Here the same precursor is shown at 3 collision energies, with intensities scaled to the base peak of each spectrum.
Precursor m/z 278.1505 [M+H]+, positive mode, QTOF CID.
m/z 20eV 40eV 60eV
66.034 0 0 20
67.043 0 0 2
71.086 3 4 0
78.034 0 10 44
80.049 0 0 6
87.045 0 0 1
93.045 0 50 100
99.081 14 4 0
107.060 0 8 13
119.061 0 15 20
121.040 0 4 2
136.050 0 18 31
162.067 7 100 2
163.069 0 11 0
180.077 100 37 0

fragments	180.077 C8H10N3O2+; 162.067 C8H8N3O+; 136.050 C6H6N3O+; 99.081 C6H11O+
formula	C14H19N3O3
smiles	CC(C)(C)CC(=O)OCCn1nc2ccccn2c1=O
name	2-{3-oxo-2H,3H-[1,2,4]triazolo[4,3-a]pyridin-2-yl}ethyl 3,3-dimethylbutanoate
